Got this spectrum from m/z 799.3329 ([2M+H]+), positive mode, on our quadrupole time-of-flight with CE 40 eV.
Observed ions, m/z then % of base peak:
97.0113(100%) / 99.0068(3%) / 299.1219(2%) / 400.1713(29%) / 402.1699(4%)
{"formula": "C21H25N3O3S", "fragments": "97.0113 C5H5S+", "rdbe": "11", "groups": "amide; methoxy; benzene ring; thiophene", "smiles": "COCCN(Cc1cccs1)C(=O)c1nn(CC(C)C)c(=O)c2ccccc12"}
